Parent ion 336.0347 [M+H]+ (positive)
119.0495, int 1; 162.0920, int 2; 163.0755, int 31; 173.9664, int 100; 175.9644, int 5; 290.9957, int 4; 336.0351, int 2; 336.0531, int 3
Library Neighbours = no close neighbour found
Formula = C14H14BrN3O2
Fragments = 173.9664 C4H5BrN3+, 163.0755 C10H11O2+
Groups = methoxy; benzene ring; pyrimidine; aryl bromide
Smiles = c1cc(OC)cc2c1C(Nc1ncncc1Br)CCO2
Instrument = Bruker timsTOF Pro 2
Collision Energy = 20 eV
Ccs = 172.1
